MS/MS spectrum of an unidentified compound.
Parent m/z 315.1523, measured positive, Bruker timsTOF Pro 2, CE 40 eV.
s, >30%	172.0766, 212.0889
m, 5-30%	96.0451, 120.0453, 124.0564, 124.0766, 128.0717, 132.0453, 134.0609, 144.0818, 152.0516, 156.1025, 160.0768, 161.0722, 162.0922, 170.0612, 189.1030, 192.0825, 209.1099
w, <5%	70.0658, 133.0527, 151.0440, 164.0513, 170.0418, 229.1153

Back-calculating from [M+H]+, 315.1523 - 1.0073 yields a neutral mass of 314.1450 Da.
39 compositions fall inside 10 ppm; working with C15H20F2N2O3 (+2.6 ppm; RDBE 6).
Observed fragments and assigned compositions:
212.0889 C11H12F2NO+, loss of C4H9NO2
156.1025 C8H14NO2+, loss of C7H7F2NO
133.0527 C8H7NO+, loss of C7H14F2NO2
128.0717 C6H10NO2+, loss of C9H11F2NO
70.0658 C4H8N+, loss of C11H13F2NO3; pyrrolinium (proline/pyrrolidine immonium)
Suggested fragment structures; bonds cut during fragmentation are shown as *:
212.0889 *C1CCN(c2ccccc2OC(F)F)C1
156.1025 *CCC(C*)NC(=O)CCOC
70.0658 *C1CCN(*)C1
Hence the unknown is COCCC(=O)NC1CCN(c2ccccc2OC(F)F)C1, corresponding to C15H20F2N2O3.
